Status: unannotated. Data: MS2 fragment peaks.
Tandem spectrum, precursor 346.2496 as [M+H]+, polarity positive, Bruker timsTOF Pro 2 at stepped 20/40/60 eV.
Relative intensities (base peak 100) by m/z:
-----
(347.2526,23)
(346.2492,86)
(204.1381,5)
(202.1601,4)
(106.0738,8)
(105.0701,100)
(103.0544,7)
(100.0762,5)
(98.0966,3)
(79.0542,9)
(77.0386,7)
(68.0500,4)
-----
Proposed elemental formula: C20H31N3O2
What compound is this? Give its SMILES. COC1CNC(C(=O)NCC2CCN(Cc3ccc(C)cc3)CC2)C1
Q: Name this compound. (2R,4S)-4-methoxy-N-({1-[(4-methylphenyl)methyl]piperidin-4-yl}methyl)pyrrolidine-2-carboxamide
